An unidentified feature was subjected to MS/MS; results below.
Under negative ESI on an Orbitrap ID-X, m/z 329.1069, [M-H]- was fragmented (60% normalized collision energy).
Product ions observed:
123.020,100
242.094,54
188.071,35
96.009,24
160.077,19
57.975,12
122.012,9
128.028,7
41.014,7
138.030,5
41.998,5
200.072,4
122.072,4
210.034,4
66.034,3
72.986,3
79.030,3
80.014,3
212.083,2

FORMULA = C16H18N4O2S
SMILES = CCc1nnc(NC(=O)C2CC(=O)N(c3cccc(C)c3)C2)s1
NAME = N-(5-ethyl-1,3,4-thiadiazol-2-yl)-1-(3-methylphenyl)-5-oxopyrrolidine-3-carboxamide
